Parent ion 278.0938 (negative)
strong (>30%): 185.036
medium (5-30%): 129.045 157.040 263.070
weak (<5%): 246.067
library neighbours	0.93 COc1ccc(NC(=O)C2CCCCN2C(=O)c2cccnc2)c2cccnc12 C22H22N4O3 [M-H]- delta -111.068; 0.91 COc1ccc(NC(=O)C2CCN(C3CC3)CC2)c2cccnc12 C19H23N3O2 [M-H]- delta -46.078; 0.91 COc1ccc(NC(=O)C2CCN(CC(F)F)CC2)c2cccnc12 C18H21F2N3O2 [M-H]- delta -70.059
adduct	[M-H]-
candidate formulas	C16H13N3O2 (+1.1 ppm), C11H14ClN7 (+4.1 ppm), C9H10FN9O (+6.6 ppm), C10H18ClN3O4 (+8.9 ppm); 26 CHNOPSFCl formulas within 10 ppm
formula	C16H13N3O2
fragments	263.070 C15H9N3O2-; 185.036 C10H5N2O2-; 157.040 C9H5N2O-; 129.045 C8H5N2-
groups	amide; methoxy; benzene ring; pyridine
smiles	COc1ccc(NC(=O)c2cccnc2)c2cccnc12
instrument	Bruker timsTOF Pro 2
collision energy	40 eV
ccs	166.1
